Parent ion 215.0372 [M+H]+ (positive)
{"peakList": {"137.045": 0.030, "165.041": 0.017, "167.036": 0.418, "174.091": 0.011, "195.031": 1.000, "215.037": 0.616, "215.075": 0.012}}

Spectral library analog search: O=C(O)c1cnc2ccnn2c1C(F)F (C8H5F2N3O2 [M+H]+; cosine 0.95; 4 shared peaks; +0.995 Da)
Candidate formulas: C7H12F2OS2 (+0.7 ppm), C7H4F2N4O2 (-1.4 ppm), C8H8FN2O2P (-3.8 ppm), C9H8ClFN2O (-4.6 ppm), C6H8F2O6 (+4.8 ppm); 8 CHNOPSFCl formulas within 5 ppm
Molecular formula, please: C7H4F2N4O2
Proposed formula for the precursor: C7H5F2N4O2+
What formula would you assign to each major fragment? 195.031 C7H4FN4O2+, 167.036 C6H4FN4O+
Neutral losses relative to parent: FH (hydrogen fluoride) to 195.031
What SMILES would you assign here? O=C(O)c1cnc2ncnn2c1C(F)F
Instrument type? Orbitrap ID-X
Collision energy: NCE 20%
